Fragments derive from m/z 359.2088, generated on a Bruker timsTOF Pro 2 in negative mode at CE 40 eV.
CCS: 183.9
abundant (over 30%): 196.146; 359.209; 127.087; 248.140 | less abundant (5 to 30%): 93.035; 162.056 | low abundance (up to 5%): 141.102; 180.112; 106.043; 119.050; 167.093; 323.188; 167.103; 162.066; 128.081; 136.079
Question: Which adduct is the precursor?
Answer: [M-H]-
Question: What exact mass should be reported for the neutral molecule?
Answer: 360.2161
Question: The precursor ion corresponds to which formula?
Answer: C19H27N4O3-
Question: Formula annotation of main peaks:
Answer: 248.140 C13H18N3O2-; 196.146 C10H18N3O-; 162.056 C9H8NO2-; 127.087 C6H11N2O-; 93.035 C6H5O-
Question: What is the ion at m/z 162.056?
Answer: C9H8NO2-
Question: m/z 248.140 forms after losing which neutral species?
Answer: C6H9NO
Question: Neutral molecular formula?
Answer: C19H28N4O3
Question: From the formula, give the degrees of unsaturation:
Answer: 8
Question: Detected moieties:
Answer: amide; phenol; tertiary amine; urea; benzene ring; piperazine; pyrrolidine
Question: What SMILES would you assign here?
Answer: CN1CCCC1C(=O)N1CCN(C(=O)NCCc2ccc(O)cc2)CC1
